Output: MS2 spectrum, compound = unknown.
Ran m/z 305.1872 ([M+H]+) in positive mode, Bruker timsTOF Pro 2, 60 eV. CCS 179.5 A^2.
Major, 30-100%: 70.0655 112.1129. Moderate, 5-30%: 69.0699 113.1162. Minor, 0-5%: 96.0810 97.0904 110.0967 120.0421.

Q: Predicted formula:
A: C17H24N2O3
Q: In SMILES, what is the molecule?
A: CC1CCN(CC(=O)Nc2ccc3c(c2)OCCCO3)CC1
